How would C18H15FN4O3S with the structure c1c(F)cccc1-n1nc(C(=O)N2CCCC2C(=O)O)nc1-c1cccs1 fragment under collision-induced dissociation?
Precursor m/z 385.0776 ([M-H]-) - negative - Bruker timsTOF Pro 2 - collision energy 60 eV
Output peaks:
81.977; 87 | 82.997; 1000 | 110.044; 110 | 113.017; 110 | 115.031; 239 | 135.034; 270 | 135.038; 386 | 160.031; 95 [C8H3FN3-] | 160.034; 158 | 244.030; 113 | 244.035; 403 [C12H7FN3S-] | 244.045; 89
